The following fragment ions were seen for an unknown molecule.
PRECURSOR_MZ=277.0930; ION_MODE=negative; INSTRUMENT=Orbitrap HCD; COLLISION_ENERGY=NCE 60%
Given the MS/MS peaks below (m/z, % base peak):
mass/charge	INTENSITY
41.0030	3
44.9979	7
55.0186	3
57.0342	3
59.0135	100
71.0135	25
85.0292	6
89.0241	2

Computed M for [M-H]-: 277.0930 + 1.0073 = 278.1003
For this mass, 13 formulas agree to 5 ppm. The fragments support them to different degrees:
C11H18O8 +0.4 ppm, 100%
C12H22O3S2 -2.7 ppm, 100%
C12H14N4O4 -4.4 ppm, 100%
Tied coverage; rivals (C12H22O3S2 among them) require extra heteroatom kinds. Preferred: C11H18O8, +0.4 ppm, RDBE 3.
Proposed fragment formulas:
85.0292 C4H5O2-, loss of C7H12O6
71.0135 C3H3O2-, loss of C8H14O6
59.0135 C2H3O2-, loss of C9H14O6; acetate or sugar cross-ring ion
55.0186 C3H3O-, loss of C8H14O7
44.9979 CHO2-, loss of C10H16O6
Fragment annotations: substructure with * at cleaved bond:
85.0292 *CC(=C)C(=O)O
71.0135 *C(=C)C(=O)O
55.0186 *C(=C)C(*)=O
Pretty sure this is Securiterpenoside, C11H18O8, SMILES C=C(CCOC1OC(CO)C(O)C(O)C1O)C(=O)O.
Molecule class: Lipids and lipid-like molecules > Saccharolipids
